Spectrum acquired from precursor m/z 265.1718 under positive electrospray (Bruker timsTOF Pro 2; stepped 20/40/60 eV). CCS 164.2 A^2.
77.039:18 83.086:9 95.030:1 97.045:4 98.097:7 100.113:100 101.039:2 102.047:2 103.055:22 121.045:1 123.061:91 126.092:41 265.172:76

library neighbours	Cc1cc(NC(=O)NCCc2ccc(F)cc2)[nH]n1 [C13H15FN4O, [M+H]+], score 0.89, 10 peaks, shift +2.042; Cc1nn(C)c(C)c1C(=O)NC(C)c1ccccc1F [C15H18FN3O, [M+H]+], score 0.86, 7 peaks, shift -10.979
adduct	[M+H]+
neutral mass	264.1638
candidate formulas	C17H25Cl (+0.2 ppm), C15H21FN2O (+2.8 ppm), C14H26ClFO (-4.2 ppm); 10 CHNOPSFCl formulas within 10 ppm
formula	C15H21FN2O
rdbe	6
smiles	N1(C(=O)NCc2ccc(C)c(F)c2)CCCCC1C
